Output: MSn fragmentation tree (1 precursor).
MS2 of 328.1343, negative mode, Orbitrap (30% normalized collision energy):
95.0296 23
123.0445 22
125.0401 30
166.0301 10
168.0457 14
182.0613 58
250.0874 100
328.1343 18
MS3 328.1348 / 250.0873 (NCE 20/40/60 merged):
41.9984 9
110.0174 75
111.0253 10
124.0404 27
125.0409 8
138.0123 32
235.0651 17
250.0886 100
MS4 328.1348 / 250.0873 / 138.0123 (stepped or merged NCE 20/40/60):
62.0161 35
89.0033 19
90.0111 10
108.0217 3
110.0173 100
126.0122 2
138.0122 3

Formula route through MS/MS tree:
C19H19FNO3-, minus C3H7FO gives C16H12NO2-
ADDUCT	[M-H]-
FORMULA	C19H20FNO3
SMILES	COc1ccc(C(=O)NCC(O)(c2ccccc2)C2CC2)cc1F
